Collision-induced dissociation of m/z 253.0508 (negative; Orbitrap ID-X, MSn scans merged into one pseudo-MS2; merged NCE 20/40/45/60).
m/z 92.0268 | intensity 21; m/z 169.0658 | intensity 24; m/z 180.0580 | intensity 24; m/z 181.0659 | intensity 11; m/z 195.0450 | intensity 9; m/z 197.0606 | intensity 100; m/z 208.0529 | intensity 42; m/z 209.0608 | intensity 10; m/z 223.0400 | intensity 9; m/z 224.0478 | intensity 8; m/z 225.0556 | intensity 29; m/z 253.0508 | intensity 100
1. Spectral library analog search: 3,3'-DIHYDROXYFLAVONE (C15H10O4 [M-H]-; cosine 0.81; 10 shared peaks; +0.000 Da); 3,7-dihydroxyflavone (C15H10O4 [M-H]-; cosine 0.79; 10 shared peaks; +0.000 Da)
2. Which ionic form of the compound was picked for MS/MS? [M-H]-
3. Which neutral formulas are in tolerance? C6H12FN4O4P (+0.2 ppm), C7H12ClFN4O3 (-0.5 ppm), C15H10O4 (+0.7 ppm), C8H16ClN2O3P (-2.5 ppm), C9H16Cl2N2O2 (-3.2 ppm); 15 CHNOPSFCl formulas within 5 ppm
4. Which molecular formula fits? C15H10O4
5. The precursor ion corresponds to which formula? C15H9O4-
6. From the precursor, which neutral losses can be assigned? CO (carbon monoxide) to 225.0556
7. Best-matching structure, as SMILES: O=c1c(O)c(-c2ccccc2)oc2ccc(O)cc12
8. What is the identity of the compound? 3,6-Dihydroxyflavone
